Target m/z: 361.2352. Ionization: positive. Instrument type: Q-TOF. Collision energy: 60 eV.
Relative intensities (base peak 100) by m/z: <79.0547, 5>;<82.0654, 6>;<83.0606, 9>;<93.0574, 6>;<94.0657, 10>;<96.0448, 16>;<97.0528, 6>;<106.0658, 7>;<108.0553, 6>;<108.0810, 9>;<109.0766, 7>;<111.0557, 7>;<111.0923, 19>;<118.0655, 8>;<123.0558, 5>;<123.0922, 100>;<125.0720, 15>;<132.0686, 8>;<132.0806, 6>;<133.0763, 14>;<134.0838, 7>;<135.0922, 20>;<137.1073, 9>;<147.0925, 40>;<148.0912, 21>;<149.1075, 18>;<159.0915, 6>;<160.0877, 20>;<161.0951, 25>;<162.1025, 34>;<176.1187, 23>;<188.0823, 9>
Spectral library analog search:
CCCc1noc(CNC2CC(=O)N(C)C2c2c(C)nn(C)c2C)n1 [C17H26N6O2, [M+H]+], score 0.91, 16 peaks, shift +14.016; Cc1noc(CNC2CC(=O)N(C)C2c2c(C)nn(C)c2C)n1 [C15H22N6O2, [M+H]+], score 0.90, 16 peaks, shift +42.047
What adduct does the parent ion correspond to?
[M+H]+
Deduce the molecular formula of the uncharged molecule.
C18H28N6O2
For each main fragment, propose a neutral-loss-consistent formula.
162.1025 C9H12N3+; 147.0925 C9H11N2+; 123.0922 C7H11N2+
Predicted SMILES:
Cc1nn(C)c(C)c1C1C(NCc2noc(C(C)(C)C)n2)CC(=O)N1C
